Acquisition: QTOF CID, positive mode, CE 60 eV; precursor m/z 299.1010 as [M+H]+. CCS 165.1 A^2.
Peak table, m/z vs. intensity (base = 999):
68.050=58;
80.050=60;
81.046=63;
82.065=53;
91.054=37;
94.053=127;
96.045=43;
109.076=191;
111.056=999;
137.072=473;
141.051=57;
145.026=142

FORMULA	C14H13F3N2O2
SMILES	Cc1cnn(CCOc2ccc(C(F)(F)F)cc2)c(=O)c1
